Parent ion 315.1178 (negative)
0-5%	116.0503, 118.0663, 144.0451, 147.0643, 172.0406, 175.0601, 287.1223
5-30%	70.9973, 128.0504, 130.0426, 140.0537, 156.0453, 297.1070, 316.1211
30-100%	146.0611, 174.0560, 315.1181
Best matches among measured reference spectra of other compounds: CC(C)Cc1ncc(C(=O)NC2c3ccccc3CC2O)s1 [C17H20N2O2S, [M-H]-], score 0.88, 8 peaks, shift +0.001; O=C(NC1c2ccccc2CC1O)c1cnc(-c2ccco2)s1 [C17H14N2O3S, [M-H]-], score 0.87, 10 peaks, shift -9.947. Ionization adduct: [M-H]-. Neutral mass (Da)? 316.1245. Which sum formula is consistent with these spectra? C17H20N2O2S. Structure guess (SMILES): CCCc1nc(C)c(C(=O)NC2c3ccccc3CC2O)s1. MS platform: Bruker timsTOF Pro 2. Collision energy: 20/40/60 eV combined. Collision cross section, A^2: 181.8.
